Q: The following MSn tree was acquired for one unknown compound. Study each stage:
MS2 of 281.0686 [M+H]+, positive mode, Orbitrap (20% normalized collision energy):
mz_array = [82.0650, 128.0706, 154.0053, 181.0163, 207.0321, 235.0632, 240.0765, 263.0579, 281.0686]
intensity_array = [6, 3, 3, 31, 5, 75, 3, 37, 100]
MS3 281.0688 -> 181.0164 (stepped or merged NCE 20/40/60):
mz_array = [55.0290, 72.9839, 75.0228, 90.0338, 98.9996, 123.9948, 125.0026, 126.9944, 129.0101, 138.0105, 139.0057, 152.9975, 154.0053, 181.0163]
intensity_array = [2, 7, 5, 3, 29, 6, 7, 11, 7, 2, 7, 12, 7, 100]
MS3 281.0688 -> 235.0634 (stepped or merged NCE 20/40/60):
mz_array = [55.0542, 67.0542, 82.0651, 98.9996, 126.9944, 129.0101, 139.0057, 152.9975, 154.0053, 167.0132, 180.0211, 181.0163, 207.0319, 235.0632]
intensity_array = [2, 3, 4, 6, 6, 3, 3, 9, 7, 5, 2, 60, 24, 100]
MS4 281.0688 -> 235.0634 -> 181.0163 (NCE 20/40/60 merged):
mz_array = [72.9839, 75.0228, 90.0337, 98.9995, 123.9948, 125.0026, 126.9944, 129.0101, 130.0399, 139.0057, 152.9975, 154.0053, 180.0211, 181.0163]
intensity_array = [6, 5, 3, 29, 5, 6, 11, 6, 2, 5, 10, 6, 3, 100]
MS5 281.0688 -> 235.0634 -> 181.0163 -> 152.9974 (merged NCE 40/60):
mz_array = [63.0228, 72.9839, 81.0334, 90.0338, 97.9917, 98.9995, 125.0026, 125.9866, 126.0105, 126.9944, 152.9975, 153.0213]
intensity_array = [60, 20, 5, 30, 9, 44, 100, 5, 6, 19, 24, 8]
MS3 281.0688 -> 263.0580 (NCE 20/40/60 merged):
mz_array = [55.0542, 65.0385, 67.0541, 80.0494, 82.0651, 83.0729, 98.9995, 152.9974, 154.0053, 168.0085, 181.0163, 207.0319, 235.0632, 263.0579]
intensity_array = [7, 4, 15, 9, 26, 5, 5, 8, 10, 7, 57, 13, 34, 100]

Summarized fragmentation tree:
C13H14ClN2O3+ -(C5H8O2)-> C8H6ClN2O+
C13H14ClN2O3+ -(CH2O2)-> C12H12ClN2O+ -(C4H6)-> C8H6ClN2O+ -(CH2N)-> C7H4ClNO+
C13H14ClN2O3+ -(H2O)-> C13H12ClN2O2+
1. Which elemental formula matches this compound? C13H13ClN2O3
2. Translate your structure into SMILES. O=C(O)C1CCN(c2noc3ccc(Cl)cc23)CC1
